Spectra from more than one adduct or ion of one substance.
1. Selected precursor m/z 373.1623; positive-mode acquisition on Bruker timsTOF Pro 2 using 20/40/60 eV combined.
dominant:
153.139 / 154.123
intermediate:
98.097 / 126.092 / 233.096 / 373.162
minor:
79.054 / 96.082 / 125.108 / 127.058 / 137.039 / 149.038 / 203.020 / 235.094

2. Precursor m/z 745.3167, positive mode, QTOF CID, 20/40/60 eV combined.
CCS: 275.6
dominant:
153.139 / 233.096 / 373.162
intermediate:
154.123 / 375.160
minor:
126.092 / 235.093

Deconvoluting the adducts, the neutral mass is 372.1550 from 373.1623 as [M+H]+; 372.1547 from 745.3167 as [2M+H]+.
{"formula": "C17H28N2O3S2", "fragments": "from the [M+H]+ precursor, 154.123 C9H16NO+, 153.139 C9H17N2+, 126.092 C7H12NO+, 98.097 C6H12N+", "smiles": "O=S(=O)(NCCCN1CCCCCC1=O)c1ccc(C(C)(C)C)s1"}
